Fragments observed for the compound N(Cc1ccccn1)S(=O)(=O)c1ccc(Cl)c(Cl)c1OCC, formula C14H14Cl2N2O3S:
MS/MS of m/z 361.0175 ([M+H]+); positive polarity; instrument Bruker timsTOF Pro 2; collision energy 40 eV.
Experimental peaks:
[65.0387 / 4, 80.0500 / 3, 91.0546 / 3, 92.0497 / 100, 107.0607 / 23, 119.0497 / 4, 125.0159 / 27, 132.9608 / 5, 154.0186 / 5, 160.9560 / 3, 171.0231 / 40, 176.9512 / 45, 188.9872 / 6, 204.9811 / 4, 252.9492 / 4]
